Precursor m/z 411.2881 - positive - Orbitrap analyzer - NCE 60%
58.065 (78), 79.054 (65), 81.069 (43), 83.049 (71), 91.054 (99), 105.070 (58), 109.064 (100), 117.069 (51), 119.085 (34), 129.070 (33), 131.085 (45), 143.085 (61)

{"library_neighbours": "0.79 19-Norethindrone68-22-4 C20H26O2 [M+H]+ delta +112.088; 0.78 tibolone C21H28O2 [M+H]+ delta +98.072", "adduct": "[M+H]+", "candidate_formulas": "C21H39N4O2P (-0.6 ppm), C19H42N2O5S (-1.5 ppm), C27H38O3 (-3.1 ppm), C23H34N6O (+3.4 ppm), C23H42N2S2 (+4.6 ppm); 19 CHNOPSFCl formulas within 5 ppm", "formula": "C27H38O3", "fragments": "109.064 C7H9O+, 91.054 C7H7+, 83.049 C5H7O+", "smiles": "C#CC1(OC(=O)CCCCCC)CCC2C3CCC4=CC(=O)CCC4C3CCC21C", "name": "norethisteroneenanthate"}
